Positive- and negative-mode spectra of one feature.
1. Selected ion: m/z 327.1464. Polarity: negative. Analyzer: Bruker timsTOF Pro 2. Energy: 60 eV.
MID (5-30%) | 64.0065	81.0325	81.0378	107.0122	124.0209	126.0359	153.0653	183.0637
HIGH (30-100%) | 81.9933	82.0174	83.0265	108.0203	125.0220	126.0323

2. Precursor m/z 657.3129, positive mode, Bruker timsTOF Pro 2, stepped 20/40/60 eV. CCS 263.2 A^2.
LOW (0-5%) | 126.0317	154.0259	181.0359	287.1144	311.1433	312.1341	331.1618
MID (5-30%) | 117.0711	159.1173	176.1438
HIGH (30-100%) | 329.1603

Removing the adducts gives 328.1537 from 327.1464 as [M-H]-; 328.1528 from 657.3129 as [2M+H]+.
formula	C17H20N4O3
fragments	from the [2M+H]+ precursor, 329.1603 C17H21N4O3+, 181.0359 C6H5N4O3+, 176.1438 C12H18N+, 159.1173 C12H15+, 117.0711 C9H9+
smiles	C(C)CC1c2ccccc2CCN1C(=O)c1[nH]c(=O)[nH]c(=O)c1N
